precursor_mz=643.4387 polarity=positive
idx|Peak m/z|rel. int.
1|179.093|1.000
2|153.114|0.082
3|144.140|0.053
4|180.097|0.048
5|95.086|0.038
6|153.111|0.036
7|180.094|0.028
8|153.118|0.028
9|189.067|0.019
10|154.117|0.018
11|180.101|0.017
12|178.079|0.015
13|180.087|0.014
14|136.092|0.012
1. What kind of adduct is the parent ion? [2M+H]+
2. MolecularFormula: C16H27N5O2
3. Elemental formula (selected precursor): C32H55N10O4+
4. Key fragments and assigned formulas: 179.093 C8H11N4O+; 153.114 C7H13N4+; 95.086 C7H11+
5. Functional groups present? methoxy; urea
6. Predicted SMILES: COCCC1(CNC(=O)NCCc2nnc3n2CCC3)CCC1
7. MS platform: Bruker timsTOF Pro 2
8. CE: 60 eV
9. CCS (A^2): 248.0
